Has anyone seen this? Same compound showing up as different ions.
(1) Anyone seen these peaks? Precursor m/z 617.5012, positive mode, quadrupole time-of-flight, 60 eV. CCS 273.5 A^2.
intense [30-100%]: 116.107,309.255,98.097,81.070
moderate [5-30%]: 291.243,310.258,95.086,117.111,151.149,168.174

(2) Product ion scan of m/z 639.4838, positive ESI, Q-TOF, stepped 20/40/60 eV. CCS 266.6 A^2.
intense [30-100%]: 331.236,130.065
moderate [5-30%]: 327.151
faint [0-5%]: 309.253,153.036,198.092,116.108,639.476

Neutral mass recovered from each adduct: 308.2470 from 617.5012 as [2M+H]+; 308.2473 from 639.4838 as [2M+Na]+.
FORMULA	C18H32N2O2
FRAGMENTS	from the [2M+Na]+ precursor, 331.236 C18H32N2NaO2+
SMILES	C1(O)CC(CCNC(=O)NC2CCC3(CCCCC3)CC2)C1
NAME	3-[2-(3-hydroxycyclobutyl)ethyl]-1-{spiro[5.5]undecan-3-yl}urea
